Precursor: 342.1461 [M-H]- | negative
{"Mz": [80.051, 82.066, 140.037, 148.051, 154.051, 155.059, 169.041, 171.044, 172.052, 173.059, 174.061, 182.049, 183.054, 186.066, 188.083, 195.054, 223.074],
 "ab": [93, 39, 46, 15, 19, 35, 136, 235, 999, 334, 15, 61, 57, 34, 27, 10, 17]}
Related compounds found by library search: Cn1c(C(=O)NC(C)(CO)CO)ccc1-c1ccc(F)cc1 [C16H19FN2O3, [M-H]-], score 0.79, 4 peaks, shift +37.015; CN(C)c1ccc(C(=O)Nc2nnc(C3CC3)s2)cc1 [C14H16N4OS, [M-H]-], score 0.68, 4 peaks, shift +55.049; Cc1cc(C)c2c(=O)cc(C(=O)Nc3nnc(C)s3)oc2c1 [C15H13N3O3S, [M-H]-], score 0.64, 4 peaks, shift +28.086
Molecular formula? C18H21N3O4
Elemental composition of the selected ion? C18H20N3O4-
Major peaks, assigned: 182.049 C11H6N2O-; 172.052 C9H6N3O-; 169.041 C10H5N2O-; 140.037 C6H6NO3-; 80.051 C5H6N-
Groups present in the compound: carboxylic acid; amide; methoxy; benzene ring; pyrrolidine; pyrazole
Enter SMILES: COCC1(C(=O)O)CCCN1C(=O)c1cnn(C)c1-c1ccccc1
Which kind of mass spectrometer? Bruker timsTOF Pro 2
Which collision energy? 60 eV
CCS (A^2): 181.3
